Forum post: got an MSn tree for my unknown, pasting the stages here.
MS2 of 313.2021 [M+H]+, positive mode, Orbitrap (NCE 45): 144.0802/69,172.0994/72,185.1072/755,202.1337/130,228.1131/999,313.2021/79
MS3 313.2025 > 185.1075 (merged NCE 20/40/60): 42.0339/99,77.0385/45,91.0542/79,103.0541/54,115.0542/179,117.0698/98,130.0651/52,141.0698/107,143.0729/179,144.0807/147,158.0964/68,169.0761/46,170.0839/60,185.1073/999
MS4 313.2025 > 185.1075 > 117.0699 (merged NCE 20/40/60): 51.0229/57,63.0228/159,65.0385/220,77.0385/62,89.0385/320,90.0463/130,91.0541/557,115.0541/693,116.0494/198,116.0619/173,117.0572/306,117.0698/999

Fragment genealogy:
C18H25N4O+ -(C6H12N2O)-> C12H13N2+
- Write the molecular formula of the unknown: C18H24N4O
- Translate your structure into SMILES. Cn1nccc1-c1ccc(CCNC(=O)NC2CCCC2)cc1
